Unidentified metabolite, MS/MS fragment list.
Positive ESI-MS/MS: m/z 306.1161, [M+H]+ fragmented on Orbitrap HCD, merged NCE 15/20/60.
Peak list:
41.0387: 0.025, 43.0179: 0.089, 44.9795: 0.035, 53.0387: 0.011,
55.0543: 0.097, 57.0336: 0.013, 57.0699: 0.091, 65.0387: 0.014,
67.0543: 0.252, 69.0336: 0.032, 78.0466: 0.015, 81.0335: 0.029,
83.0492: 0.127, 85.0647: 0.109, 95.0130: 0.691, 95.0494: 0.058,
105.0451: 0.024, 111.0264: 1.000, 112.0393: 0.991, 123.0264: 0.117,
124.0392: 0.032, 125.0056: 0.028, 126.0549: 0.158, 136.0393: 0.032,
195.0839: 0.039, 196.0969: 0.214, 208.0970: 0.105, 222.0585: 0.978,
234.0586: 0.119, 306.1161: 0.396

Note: [M+H]+ assumed; M = 306.1161 - 1.0073 = 305.1088 Da.
Formula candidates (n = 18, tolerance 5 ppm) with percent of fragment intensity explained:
C16H19NO3S +0.8 ppm, 100%
C13H20FNO4S -2.9 ppm, 80%
C11H20ClN5OS +3.7 ppm, 72%
C10H20N5O2PS +4.2 ppm, 94%
Result: C16H19NO3S explains the most MS/MS signal at +0.8 ppm, RDBE 8.
Fragment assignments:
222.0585 C11H12NO2S+, loss of C5H8O
112.0393 C5H6NO2+, loss of C11H14OS
111.0264 C6H7S+, loss of C10H13NO3
95.0130 C5H3O2+, loss of C11H17NOS
67.0543 C5H7+, loss of C11H13NO3S
Cleavage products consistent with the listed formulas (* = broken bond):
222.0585 *N(CCc1cccs1)C(=O)c1ccco1
112.0393 *N(*)C(=O)c1ccco1
111.0264 *CCc1cccs1
95.0130 *C(=O)c1ccco1
In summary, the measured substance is O=C(c1ccco1)N(CCc1cccs1)C1CCOCC1, of composition C16H19NO3S.
